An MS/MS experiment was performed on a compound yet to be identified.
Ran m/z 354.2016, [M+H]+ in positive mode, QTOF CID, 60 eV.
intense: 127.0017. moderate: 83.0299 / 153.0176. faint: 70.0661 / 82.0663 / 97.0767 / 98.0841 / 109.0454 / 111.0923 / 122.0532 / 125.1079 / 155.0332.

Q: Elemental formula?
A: C18H28FN3OS
Q: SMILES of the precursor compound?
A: CC(C)(C)NC(=O)CN1CCN(CCSc2ccc(F)cc2)CC1
